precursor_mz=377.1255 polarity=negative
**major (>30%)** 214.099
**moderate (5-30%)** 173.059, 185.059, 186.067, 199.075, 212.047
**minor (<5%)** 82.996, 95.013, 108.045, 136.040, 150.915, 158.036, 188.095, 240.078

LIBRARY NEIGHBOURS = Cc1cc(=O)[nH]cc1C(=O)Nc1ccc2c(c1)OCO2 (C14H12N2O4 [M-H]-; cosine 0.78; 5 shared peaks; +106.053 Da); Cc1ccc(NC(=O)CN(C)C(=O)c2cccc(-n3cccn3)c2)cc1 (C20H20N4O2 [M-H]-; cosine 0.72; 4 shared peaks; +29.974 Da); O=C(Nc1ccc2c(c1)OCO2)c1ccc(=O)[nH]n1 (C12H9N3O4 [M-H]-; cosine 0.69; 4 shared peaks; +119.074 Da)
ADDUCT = [M-H]-
NEUTRAL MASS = 378.1328
CANDIDATE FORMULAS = C20H18N4O4 (-0.1 ppm), C12H28ClFN4O2S2 (+0.4 ppm), C10H24FN4O8P (+3.2 ppm); 63 CHNOPSFCl formulas within 5 ppm
FORMULA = C20H18N4O4
FRAGMENTS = 214.099 C12H12N3O-; 212.047 C11H6N3O2-; 199.075 C11H9N3O-; 186.067 C10H8N3O-; 185.059 C10H7N3O-; 173.059 C9H7N3O-
SMILES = O=C(Nc1ccc2c(c1)OCO2)Nc1ccc2nc3n(c(=O)c2c1)CCCC3
NAME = 3-(2H-1,3-BENZODIOXOL-5-YL)-1-{11-OXO-6H,7H,8H,9H,11H-PYRIDO[2,1-B]QUINAZOLIN-2-YL}UREA
INSTRUMENT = Orbitrap ID-X
COLLISION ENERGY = NCE 60
